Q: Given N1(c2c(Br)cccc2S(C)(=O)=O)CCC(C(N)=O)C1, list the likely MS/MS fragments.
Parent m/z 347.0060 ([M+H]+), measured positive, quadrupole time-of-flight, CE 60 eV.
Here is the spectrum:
+++ (above 30% of base peak):
127.053	143.073	144.080	154.065	154.949 [C6H4Br+]	172.076 [C11H10NO+]	181.960 [C7H5BrN+]	196.946	207.976 [C9H7BrN+]	221.991 [C10H9BrN+]
++ (5-30%):
90.034	104.049	105.058	115.055	128.054	132.045	170.060 [C11H8NO+]	208.042 [C10H10NO2S+]
CCS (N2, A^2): 159.8
